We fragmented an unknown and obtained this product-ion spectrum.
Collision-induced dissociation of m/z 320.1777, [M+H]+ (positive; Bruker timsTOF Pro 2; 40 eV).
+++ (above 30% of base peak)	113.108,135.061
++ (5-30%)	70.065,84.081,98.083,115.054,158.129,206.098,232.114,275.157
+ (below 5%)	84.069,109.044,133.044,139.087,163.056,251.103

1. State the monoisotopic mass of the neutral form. 319.1696
2. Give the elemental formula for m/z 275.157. C16H20FN2O+
3. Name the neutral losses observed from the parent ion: CH3NO (formamide (or NH3 + CO)) to 275.157
4. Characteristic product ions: 109.044 = fluorobenzyl
5. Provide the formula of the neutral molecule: C17H22FN3O2
6. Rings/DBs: 8
7. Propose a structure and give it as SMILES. CC(C(N)=O)N1CCN(C(=O)CC=Cc2cccc(F)c2)CC1
